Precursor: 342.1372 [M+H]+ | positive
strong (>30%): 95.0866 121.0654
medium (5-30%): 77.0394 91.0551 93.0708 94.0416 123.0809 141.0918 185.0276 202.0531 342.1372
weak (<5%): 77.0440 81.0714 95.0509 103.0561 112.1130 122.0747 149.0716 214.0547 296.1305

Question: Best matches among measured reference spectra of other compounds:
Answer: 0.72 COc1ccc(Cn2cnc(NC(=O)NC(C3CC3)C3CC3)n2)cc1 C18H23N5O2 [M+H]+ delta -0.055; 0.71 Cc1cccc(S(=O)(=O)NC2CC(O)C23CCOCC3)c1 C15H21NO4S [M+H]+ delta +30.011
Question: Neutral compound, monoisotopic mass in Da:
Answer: 341.1297
Question: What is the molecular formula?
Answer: C16H23NO5S
Question: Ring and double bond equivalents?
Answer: 6
Question: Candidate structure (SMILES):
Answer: CCOc1cccc(S(=O)(=O)NCC2CCC(C(=O)O)CC2)c1
Question: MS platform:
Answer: Bruker timsTOF Pro 2
Question: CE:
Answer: 20/40/60 eV combined
Question: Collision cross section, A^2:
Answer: 190.6
